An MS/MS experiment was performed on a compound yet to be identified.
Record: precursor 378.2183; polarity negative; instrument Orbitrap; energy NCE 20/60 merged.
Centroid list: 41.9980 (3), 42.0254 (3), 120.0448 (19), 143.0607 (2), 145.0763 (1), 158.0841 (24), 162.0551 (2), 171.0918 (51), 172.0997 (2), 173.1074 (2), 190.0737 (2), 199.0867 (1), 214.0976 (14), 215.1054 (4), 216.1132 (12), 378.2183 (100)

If [M-H]- is correct, the neutral compound is 378.2183 + 1.0073 = 379.2256 Da.
Entry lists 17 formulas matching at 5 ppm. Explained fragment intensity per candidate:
C23H29N3O2 -1.1 ppm, 98%
C16H26FN9O +3.0 ppm, 95%
C20H30FN3O3 -4.1 ppm, 98%
Fragment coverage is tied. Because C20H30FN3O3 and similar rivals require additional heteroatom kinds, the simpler C23H29N3O2 is chosen (-1.1 ppm; RDBE 11).
Proposed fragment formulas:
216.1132 C12H14N3O-, loss of C11H14O
214.0976 C12H12N3O-, loss of C11H16O
171.0918 C11H11N2-, loss of C12H17NO2
158.0841 C10H10N2-, loss of C13H18NO2
120.0448 C7H6NO-, loss of C16H22N2O
Substructures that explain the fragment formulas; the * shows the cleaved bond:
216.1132 *NC(=O)CCc1ccc2nc(CC)[nH]c2c1
214.0976 *NC(=O)CCc1ccc2nc(CC)[nH]c2c1
171.0918 *CCc1ccc2nc(CC)[nH]c2c1
158.0841 *Cc1ccc2nc(CC)[nH]c2c1
The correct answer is N-[(4-BUTOXYPHENYL)METHYL]-3-(2-ETHYL-1H-1,3-BENZODIAZOL-5-YL)PROPANAMIDE, C23H29N3O2, SMILES CCCCOc1ccc(CNC(=O)CCc2ccc3nc(CC)[nH]c3c2)cc1.
